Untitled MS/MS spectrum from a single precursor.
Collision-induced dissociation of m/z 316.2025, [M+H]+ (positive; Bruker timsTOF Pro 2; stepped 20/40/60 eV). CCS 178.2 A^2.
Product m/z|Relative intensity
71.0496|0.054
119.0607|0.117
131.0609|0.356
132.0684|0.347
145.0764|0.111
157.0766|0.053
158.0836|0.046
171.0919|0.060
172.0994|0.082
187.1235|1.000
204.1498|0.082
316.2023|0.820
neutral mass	315.1947
precursor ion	C18H26N3O2+
formula	C18H25N3O2
groups	amide; benzene ring; imidazole
smiles	CCC(C)C(NC(=O)CC1CCCO1)c1nc2ccccc2[nH]1
